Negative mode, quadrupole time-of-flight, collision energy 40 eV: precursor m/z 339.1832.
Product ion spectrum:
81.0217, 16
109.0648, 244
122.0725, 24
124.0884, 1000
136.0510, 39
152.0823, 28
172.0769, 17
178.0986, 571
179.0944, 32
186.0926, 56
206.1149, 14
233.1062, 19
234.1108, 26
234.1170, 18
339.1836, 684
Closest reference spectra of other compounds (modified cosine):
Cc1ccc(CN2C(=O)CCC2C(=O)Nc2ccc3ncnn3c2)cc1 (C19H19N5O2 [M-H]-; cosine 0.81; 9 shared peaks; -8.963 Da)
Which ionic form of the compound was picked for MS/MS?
[M-H]-
Possible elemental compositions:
C19H24N4O2 (+1.6 ppm), C9H25FN10OS (-3.8 ppm), C13H29ClN4O4 (+8.1 ppm); 38 CHNOPSFCl formulas within 10 ppm
Chemical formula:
C19H24N4O2
Rings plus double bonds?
10
Top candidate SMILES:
N1(Cc2ccc(C)cc2)C(=O)CCC1C(=O)Nc1cc(CC)nn1C
